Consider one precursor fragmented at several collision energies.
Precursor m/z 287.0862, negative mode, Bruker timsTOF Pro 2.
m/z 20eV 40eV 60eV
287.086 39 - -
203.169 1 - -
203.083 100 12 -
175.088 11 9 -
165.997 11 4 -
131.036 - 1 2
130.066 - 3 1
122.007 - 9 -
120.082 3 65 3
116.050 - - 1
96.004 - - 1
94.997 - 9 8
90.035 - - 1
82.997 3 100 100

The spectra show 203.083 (C11H11N2O2-) as the strongest signal at low energy, with 82.997 (C4H3S-) taking its place at high energy.
1. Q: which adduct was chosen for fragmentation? [M-H]-
2. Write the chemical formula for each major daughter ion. 203.083 C11H11N2O2-; 175.088 C10H11N2O-; 165.997 C7H4NO2S-; 120.082 C8H10N-; 82.997 C4H3S-
3. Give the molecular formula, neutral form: C15H16N2O2S
4. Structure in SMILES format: CCc1ccccc1NC(=O)CNC(=O)c1cccs1
